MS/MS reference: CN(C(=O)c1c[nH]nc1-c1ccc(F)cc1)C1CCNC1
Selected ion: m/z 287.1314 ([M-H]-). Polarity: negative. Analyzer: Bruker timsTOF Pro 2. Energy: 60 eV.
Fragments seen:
	112.030 / 7
	131.026 / 5 C7H3N2O-
	132.039 / 100
	133.049 / 3
	160.045 / 11 C9H5FN2-
	161.052 / 21 C9H6FN2-
	188.036 / 5
	199.057 / 2
	201.034 / 14
	216.060 / 6 C11H7FN3O-
Ion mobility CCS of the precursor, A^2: 167.8
